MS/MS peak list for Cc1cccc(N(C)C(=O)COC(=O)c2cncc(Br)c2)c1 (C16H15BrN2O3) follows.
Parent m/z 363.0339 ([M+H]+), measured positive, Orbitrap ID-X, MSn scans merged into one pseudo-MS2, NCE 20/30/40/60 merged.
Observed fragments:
strong (>30%): 76.0181 155.9442 183.9392 201.9497
medium (5-30%): 50.0151 79.0416 107.0728 134.0965 162.0913 173.9550 241.9445 363.0332
